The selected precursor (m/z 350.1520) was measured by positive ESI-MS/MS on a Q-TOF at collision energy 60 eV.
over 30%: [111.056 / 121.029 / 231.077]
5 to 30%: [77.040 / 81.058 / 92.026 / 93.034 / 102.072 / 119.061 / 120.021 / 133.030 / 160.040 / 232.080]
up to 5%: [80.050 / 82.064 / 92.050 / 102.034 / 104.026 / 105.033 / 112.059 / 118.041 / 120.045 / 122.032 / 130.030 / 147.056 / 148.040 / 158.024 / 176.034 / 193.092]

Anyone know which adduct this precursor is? [M+H]+. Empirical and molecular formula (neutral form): C17H20FN3O4. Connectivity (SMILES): C(Oc1ccc(C(=O)N2CC(F)CC2CO)cc1)c1noc(CC)n1. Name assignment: [(2S,4S)-1-{4-[(5-ethyl-1,2,4-oxadiazol-3-yl)methoxy]benzoyl}-4-fluoropyrrolidin-2-yl]methanol.
